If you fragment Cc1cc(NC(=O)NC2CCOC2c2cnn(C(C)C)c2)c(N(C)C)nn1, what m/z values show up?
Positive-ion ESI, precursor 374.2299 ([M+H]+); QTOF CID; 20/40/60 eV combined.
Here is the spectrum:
-----
93.045=62 [C5H5N2+]
95.060=25 [C5H7N2+]
109.064=28
110.071=79 [C5H8N3+]
125.095=24
136.051=32 [C6H6N3O+]
137.083=25 [C6H9N4+]
138.090=127 [C8H12NO+]
151.098=57 [C7H11N4+]
153.114=999 [C7H13N4+]
179.093=522 [C8H11N4O+]
196.145=37 [C10H18N3O+]
374.230=161 [C18H28N7O2+]
-----
